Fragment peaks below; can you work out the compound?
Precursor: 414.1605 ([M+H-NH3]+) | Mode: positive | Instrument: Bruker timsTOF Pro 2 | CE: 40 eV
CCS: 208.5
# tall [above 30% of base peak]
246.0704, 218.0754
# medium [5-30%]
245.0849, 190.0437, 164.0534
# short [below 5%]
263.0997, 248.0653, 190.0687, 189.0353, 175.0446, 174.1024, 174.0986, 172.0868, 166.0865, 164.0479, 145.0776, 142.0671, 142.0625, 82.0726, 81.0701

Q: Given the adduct [M+H-NH3]+, what is the neutral mass? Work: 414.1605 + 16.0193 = 430.1798 Da.
formula_candidates=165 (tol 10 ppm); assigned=C20H26N6O3S; error=+2.5 ppm; rdbe=11
With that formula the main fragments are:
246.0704 C12H12N3OS+, loss of C8H12N2O2
245.0849 C12H13N4S+, loss of C8H11NO3
218.0754 C11H12N3S+, loss of C9H12N2O3
190.0437 C9H8N3S+, loss of C11H16N2O3
164.0534 C9H10NS+, loss of C11H14N4O3
Conclusion: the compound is CCc1ccccc1-n1cnnc1SCC(=O)NC1CCC(C(=O)NC(N)=O)CC1, formula C20H26N6O3S.
